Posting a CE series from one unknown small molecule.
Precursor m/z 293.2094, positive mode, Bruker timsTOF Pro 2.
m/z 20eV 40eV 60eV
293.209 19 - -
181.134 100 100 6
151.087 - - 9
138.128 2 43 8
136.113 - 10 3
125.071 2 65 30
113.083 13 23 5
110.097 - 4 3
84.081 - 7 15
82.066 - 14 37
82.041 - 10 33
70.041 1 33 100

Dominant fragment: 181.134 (C10H17N2O+) at low energy, 70.041 (C2H4N3+) at high energy.
ADDUCT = [M+H]+
FRAGMENTS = 181.134 C10H17N2O+, 138.128 C9H16N+, 125.071 C6H9N2O+, 113.083 C4H9N4+, 84.081 C5H10N+, 82.066 C5H8N+, 82.041 C3H4N3+, 70.041 C2H4N3+
FORMULA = C14H24N6O
SMILES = C=C(C)CN1CCC(NC(=O)N(C)Cc2nnc[nH]2)CC1
NAME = 3-methyl-1-[1-(2-methylprop-2-en-1-yl)piperidin-4-yl]-3-[(4H-1,2,4-triazol-3-yl)methyl]urea
